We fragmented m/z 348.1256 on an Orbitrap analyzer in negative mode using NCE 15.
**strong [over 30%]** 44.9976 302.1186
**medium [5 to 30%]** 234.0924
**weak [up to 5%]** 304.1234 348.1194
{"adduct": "[M+HCOO]-", "neutral_mass": "303.1271", "formula": "C17H18FNO3", "fragments": "302.1186 C17H17FNO3-", "rdbe": "9", "groups": "amide; alcohol; benzene ring; furan; aryl fluoride", "smiles": "c1(CC(=O)NCC(O)(c2ccco2)C2CC2)ccc(F)cc1"}
